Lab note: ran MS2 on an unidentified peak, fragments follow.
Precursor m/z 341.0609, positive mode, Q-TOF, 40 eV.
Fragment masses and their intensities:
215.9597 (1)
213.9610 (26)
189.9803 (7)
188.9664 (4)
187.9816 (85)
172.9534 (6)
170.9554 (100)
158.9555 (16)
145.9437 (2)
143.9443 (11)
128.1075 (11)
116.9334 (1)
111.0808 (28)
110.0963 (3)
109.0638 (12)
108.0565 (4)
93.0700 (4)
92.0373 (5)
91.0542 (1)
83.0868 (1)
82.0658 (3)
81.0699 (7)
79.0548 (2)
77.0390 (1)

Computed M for [M+H]+: 341.0609 - 1.0073 = 340.0536
The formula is C13H17BrN4O2 (+0.4 ppm, RDBE 7).
Top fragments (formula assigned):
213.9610 C6H5BrN3O+, loss of C7H13NO
187.9816 C5H7BrN3+, loss of C8H11NO2
170.9554 C5H4BrN2+, loss of C8H14N2O2
158.9555 C4H4BrN2+, loss of C9H14N2O2
128.1075 C7H14NO+, loss of C6H4BrN3O
111.0808 C7H11O+, loss of C6H7BrN4O
109.0638 C7H9O+, loss of C6H9BrN4O
Bond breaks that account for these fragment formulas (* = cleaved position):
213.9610 *C(=O)NCc1ncc(Br)cn1
187.9816 *NCc1ncc(Br)cn1
170.9554 *Cc1ncc(Br)cn1
158.9555 *c1ncc(Br)cn1
Pretty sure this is C(NC(=O)NC1CC12CCOCC2)c1ncc(Br)cn1 - formula checks out as C13H17BrN4O2.
